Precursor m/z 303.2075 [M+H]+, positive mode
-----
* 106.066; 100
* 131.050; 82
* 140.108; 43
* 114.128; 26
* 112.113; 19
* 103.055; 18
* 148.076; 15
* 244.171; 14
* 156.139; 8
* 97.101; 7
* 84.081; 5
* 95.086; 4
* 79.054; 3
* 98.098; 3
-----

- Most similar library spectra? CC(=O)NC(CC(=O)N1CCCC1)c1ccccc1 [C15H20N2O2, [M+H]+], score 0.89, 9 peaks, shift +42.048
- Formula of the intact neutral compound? C18H26N2O2
- Annotated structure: CC(=O)NC(CC(=O)N1CCCCCCC1)c1ccccc1
- Structure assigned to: N-[3-(azocan-1-yl)-3-oxo-1-phenylpropyl]acetamide
- Which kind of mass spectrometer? Bruker timsTOF Pro 2
- Which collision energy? 40 eV
- CCS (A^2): 174.1
